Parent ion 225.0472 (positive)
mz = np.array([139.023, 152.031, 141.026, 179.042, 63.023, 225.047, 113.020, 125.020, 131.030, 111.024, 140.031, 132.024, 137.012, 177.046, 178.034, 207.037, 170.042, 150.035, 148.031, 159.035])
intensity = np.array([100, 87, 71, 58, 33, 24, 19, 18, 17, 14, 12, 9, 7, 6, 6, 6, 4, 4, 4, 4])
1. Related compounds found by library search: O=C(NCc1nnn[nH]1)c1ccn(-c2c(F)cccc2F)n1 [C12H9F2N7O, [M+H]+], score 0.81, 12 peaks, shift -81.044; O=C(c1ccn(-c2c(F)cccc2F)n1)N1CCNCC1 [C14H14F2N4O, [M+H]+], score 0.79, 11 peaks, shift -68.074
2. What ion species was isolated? [M+H]+
3. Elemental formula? C10H6F2N2O2
4. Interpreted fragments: 179.042 C9H5F2N2+; 177.046 C9H6FN2O+; 113.020 C6H3F2+
5. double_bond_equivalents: 8
6. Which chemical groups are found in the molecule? carboxylic acid; benzene ring; pyrazole; aryl fluoride
7. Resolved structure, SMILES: O=C(O)c1ccn(-c2c(F)cccc2F)n1
8. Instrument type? Orbitrap ID-X
9. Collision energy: NCE 60
